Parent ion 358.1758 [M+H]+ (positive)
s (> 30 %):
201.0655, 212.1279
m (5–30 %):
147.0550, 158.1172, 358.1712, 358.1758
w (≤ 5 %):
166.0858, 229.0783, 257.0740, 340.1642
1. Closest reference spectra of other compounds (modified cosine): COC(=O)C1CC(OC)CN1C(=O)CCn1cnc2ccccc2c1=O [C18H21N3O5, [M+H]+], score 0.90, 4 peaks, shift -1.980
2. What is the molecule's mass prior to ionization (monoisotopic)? 357.1689
3. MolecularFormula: C19H23N3O4
4. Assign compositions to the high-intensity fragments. 212.1279 C11H18NO3+, 201.0655 C11H9N2O2+, 158.1172 C8H16NO2+
5. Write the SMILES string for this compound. CCOC(=O)C1CCCN(C(=O)CCn2cnc3ccccc3c2=O)C1
6. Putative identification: ethyl 1-(3-(4-oxoquinazolin-3(4H)-yl)propanoyl)piperidine-3-carboxylate
7. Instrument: Orbitrap ID-X
8. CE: NCE 20%
